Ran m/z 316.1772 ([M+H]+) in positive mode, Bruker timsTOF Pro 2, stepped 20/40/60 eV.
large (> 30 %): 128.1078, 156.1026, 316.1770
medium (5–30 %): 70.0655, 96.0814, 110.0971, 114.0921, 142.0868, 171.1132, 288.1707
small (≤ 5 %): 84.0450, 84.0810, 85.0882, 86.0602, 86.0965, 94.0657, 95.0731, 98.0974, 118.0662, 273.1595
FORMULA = C16H21N5O2
RDBE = 9
GROUPS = amide, benzene ring, morpholine
SMILES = Cc1ccc(-c2nnn(CC(=O)N3CC(C)OC(C)C3)n2)cc1
